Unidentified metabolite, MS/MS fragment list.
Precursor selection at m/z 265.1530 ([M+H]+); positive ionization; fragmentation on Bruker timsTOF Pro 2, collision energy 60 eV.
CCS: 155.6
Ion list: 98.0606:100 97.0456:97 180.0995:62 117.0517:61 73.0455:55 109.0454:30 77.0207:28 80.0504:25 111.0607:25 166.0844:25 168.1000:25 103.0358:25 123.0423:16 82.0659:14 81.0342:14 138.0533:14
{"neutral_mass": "264.1449", "fragments": "180.0995 C8H13F3N+, 168.1000 C7H13F3N+, 166.0844 C7H11F3N+, 117.0517 C6H7F2+, 111.0607 C7H8F+, 98.0606 C5H8NO+, 77.0207 C3H3F2+, 73.0455 C4H6F+", "formula": "C12H19F3N2O", "rdbe": "3", "smiles": "O=C1CC(CN2CCCC(CC(F)(F)F)C2)CN1"}
